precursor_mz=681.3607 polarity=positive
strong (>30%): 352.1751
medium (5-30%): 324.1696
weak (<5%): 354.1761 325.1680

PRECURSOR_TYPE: [2M+Na]+
Give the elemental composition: C17H23N5O2
Sum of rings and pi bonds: 9
Instrument: Bruker timsTOF Pro 2
Which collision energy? 20 eV
CCS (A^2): 254.8
